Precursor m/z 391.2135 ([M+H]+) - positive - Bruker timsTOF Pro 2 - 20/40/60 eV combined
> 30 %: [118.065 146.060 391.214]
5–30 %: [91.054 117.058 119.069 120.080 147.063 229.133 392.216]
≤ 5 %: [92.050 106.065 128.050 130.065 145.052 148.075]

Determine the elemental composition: C23H26N4O2. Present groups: amide; pyridine; piperazine. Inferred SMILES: N1(C(=O)c2cccnc2C2CC2)CCN(C(=O)c2cccnc2C2CC2)C(C)C1.
